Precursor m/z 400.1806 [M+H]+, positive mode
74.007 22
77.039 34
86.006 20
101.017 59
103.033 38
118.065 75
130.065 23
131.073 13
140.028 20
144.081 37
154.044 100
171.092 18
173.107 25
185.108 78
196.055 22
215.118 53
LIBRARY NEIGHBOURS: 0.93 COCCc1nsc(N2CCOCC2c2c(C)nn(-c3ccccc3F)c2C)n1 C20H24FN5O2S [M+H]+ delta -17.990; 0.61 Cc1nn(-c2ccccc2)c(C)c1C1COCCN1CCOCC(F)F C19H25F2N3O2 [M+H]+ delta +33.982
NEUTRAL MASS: 399.1729
CANDIDATE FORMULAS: C20H25N5O2S (+1.1 ppm), C21H26N3O3P (+5.4 ppm), C12H24ClF2N9O2 (+5.9 ppm), C13H26FN5O8 (-8.1 ppm), C15H31ClFN5S2 (+10.0 ppm); 93 CHNOPSFCl formulas within 10 ppm
FORMULA: C20H25N5O2S
SMILES: COCCc1nsc(N2CCOCC2c2c(C)nn(-c3ccccc3)c2C)n1
INSTRUMENT: Bruker timsTOF Pro 2
COLLISION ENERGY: 60 eV
CCS: 197.4
